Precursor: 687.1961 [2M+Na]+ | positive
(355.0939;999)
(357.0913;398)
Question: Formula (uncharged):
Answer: C16H17ClN4O2
Question: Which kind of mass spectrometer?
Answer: Bruker timsTOF Pro 2
Question: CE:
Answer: 60 eV
Question: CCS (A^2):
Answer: 259.9
